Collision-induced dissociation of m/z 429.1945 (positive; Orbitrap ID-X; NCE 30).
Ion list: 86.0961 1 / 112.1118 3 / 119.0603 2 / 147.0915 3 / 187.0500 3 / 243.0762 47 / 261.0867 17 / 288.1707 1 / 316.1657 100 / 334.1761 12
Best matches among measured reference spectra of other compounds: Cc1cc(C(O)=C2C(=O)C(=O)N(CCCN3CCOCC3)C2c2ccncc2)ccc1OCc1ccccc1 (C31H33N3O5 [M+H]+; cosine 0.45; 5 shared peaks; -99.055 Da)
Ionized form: [M+H]+
Neutral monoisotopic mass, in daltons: 428.1882
Chemical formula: C22H28N4O3S
Structure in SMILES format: N(CC)(CC)CCCN1C(=O)C(O)=C(C(=O)c2sc(C)nc2C)C1c1ccncc1
